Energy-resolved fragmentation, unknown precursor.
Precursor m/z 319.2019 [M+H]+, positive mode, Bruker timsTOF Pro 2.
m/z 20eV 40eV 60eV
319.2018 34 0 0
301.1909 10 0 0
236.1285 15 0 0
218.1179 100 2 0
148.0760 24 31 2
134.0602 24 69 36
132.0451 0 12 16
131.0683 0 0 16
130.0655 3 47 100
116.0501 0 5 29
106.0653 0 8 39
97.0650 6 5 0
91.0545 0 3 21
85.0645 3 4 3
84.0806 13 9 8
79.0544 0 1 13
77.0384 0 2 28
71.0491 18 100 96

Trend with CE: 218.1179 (C13H16NO2+) dominant early, 130.0655 (C9H8N+) dominant late.
Can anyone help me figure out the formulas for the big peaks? 301.1909 C18H25N2O2+; 218.1179 C13H16NO2+; 148.0760 C9H10NO+; 134.0602 C8H8NO+; 132.0451 C8H6NO+; 130.0655 C9H8N+; 116.0501 C8H6N+; 106.0653 C7H8N+. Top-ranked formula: C18H26N2O3. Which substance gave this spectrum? [1-(2-{[2-(oxolan-2-yl)ethyl]amino}benzoyl)pyrrolidin-2-yl]methanol. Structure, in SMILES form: O=C(c1ccccc1NCCC1CCCO1)N1CCCC1CO.
